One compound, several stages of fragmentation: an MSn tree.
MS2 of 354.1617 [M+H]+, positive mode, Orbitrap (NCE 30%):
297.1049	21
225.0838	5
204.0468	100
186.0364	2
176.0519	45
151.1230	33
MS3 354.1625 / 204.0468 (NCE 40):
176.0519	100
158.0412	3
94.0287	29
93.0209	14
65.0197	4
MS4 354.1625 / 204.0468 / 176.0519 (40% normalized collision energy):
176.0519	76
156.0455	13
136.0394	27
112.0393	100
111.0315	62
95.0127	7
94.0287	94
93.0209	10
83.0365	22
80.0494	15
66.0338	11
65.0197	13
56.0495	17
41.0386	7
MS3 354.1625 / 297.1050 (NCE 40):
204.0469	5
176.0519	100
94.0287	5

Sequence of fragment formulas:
C17H22F2N3O3+, minus C3H7N gives C14H15F2N2O3+
{"formula": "C17H21F2N3O3", "smiles": "O=C(NC1CC1)C1CCCN(C(=O)c2cccc(OCC(F)F)n2)C1"}
